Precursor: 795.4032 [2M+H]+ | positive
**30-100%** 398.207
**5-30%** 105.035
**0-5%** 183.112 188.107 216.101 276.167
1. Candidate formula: C20H26F3N3O2
2. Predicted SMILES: CC(N1CCN(C(=O)C2CCN(C(=O)c3ccccc3)CC2)CC1)C(F)(F)F
3. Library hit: 1-(1-benzoylpiperidine-4-carbonyl)-4-(1,1,1-trifluoropropan-2-yl)piperazine
4. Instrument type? Bruker timsTOF Pro 2
5. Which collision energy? stepped 20/40/60 eV
6. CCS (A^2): 284.8
